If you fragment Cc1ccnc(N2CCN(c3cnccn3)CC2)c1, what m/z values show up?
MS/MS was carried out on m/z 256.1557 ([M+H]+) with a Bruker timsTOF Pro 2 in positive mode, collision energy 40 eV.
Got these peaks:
79.0300:10[C4H3N2+] 92.0500:37[C6H6N+] 94.0660:3[C6H8N+] 95.0609:16 108.0814:6 109.0764:2[C6H9N2+] 122.0719:62[C6H8N3+] 133.0769:5[C8H9N2+] 135.0923:100[C8H11N2+] 146.0844:2[C9H10N2+] 148.0881:4[C8H10N3+] 161.1081:9[C10H13N2+]
CCS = 162.4
